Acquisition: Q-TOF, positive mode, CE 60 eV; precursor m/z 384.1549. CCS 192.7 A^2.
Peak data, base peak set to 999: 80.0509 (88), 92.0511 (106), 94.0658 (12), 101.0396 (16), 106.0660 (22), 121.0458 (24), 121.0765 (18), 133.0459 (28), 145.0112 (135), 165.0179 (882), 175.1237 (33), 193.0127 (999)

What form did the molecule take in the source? [M+H]+
Which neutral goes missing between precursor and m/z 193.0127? C11H17N3
Elemental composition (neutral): C21H22FN3OS
Predicted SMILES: Cc1c(C(=O)NC2CCN(Cc3ccncc3)CC2)sc2cccc(F)c12
